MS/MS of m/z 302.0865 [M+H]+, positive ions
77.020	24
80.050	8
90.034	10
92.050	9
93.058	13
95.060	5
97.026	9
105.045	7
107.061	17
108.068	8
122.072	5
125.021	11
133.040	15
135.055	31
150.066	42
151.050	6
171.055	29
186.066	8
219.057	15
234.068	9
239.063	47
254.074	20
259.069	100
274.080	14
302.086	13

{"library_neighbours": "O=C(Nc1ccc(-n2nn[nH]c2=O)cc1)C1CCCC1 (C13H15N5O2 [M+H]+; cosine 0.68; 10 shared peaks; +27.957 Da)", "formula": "C11H10F3N5O2", "rdbe": "8", "smiles": "O=C(CCC(F)(F)F)Nc1ccc(-n2nn[nH]c2=O)cc1", "instrument": "Bruker timsTOF Pro 2", "collision_energy": "20/40/60 eV combined", "ccs": "167.7"}
